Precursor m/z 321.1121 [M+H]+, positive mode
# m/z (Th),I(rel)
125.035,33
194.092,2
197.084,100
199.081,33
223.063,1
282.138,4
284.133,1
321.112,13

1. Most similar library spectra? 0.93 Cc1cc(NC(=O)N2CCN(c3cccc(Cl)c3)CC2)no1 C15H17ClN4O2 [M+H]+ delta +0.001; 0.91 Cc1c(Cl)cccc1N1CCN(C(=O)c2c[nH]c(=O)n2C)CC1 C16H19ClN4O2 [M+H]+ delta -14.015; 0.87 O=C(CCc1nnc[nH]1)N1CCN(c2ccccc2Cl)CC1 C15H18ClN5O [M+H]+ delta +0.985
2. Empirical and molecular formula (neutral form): C15H17ClN4O2
3. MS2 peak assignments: 197.084 C10H14ClN2+; 125.035 C5H5N2O2+
4. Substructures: amide; aniline nitrogen; benzene ring; piperazine; aryl chloride
5. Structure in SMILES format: Cc1nnc(CC(=O)N2CCN(c3cccc(Cl)c3)CC2)o1
6. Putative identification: 1-[4-(3-chlorophenyl)piperazin-1-yl]-2-(5-methyl-1,3,4-oxadiazol-2-yl)ethan-1-one
7. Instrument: Bruker timsTOF Pro 2
8. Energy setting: 20 eV
9. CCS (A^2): 169.6
